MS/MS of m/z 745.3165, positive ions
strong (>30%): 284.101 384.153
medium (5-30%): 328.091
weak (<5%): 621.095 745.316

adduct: [2M+Na]+
formula: C18H23N3O5
fragments: 384.153 C18H23N3NaO5+; 328.091 C14H15N3NaO5+; 284.101 C13H15N3NaO3+
smiles: Cn1c(=O)oc2cc(NC(=O)C3CCN(C(=O)OC(C)(C)C)C3)ccc21
instrument: Bruker timsTOF Pro 2
collision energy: 20/40/60 eV combined
ccs: 254.4
